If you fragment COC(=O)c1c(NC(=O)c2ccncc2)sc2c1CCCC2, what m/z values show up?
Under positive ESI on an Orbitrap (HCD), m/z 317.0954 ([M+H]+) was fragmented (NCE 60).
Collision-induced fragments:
79.0412:15 | 80.0490:6 | 149.0339:12 | 206.0265:5 | 214.0441:5 | 228.0110:5
228.0470:4 | 229.0429:9 | 256.0419:7 | 257.0374:68 | 257.0727:9 | 285.0689:100
